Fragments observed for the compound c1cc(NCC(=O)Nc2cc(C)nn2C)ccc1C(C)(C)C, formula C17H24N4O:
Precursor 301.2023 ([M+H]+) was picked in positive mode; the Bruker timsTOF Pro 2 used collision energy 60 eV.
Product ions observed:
> 30 % at m/z 112.0876, 132.0814, 146.0974, 147.1049, 162.1287.
5–30 % at m/z 95.0613, 97.0645, 118.0785.
≤ 5 % at m/z 96.0566, 105.0710, 106.0653, 117.0704.
